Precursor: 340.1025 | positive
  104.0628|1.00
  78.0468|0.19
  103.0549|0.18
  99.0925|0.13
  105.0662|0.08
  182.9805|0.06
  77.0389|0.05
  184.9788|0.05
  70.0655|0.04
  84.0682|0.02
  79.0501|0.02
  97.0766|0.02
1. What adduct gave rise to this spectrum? [M+H]+
2. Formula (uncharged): C15H22BrN3O
3. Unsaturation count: 6
4. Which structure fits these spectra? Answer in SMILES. CC(c1ccc(Br)cc1)N1CCN(CCC(N)=O)CC1
5. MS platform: Bruker timsTOF Pro 2
6. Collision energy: 60 eV
7. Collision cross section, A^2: 178.1
